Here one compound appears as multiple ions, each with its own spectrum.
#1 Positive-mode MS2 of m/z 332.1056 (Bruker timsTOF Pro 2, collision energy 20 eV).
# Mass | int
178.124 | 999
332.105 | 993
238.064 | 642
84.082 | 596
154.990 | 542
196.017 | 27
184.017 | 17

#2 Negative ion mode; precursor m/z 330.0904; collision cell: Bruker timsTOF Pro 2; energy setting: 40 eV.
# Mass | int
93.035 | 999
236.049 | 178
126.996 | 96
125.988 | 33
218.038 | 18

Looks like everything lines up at 331.0983 from 332.1056 as [M+H]+, 331.0977 from 330.0904 as [M-H]- neutral.
- What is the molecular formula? C18H18ClNO3
- Which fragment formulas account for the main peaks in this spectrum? from the [M-H]- precursor, 236.049 C12H11ClNO2-; 126.996 C6H4ClO-; 125.988 C6H3ClO-; 93.035 C6H5O-
- Structure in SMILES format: O=C(c1cc(Cl)ccc1O)N1CCC(Oc2ccccc2)CC1
